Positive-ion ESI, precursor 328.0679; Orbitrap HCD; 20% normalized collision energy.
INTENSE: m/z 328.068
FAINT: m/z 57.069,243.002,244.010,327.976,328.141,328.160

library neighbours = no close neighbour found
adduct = [M+H]+
formula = C14H15ClFN3OS
fragments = 57.069 C4H9+
smiles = N(c1ccc(F)c(Cl)c1)c1nc(N)c(C(=O)C(C)(C)C)s1
